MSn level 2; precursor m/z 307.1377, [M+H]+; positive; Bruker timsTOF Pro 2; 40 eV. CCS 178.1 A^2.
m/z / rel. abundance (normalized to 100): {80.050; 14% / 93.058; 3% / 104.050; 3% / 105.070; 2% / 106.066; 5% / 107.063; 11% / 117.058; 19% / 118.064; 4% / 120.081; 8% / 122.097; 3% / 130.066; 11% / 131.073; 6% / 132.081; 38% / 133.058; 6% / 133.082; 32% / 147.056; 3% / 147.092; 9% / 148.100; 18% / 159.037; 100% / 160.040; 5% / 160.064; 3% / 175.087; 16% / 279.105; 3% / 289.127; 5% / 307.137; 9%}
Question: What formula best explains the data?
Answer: C15H16F2N4O
Question: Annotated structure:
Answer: FC(F)c1cc(C(=O)NC(c2ccncc2)C2CC2)nn1C
Question: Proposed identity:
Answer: N-[cyclopropyl(pyridin-4-yl)methyl]-5-(difluoromethyl)-1-methyl-1H-pyrazole-3-carboxamide
